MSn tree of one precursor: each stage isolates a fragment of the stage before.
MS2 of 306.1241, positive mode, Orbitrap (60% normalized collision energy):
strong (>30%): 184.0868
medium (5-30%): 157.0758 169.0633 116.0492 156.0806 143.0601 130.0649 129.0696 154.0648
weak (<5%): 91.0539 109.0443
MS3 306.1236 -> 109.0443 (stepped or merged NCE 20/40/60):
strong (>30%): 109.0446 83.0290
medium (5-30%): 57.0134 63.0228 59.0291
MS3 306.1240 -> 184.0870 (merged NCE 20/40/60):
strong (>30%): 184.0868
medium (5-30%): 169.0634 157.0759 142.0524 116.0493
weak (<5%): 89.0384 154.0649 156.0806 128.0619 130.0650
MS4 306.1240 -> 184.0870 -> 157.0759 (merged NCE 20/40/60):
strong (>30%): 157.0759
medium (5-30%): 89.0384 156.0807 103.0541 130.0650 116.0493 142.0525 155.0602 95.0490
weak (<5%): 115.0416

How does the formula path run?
C18H16N3O2+ -(C7H6O2)-> C11H10N3+ -(CHN)-> C10H9N2+
{"adduct": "[M+H]+", "formula": "C18H15N3O2", "smiles": "Cc1cc2n(n1)C(c1ccc3c(c1)OCO3)Nc1ccccc1-2"}
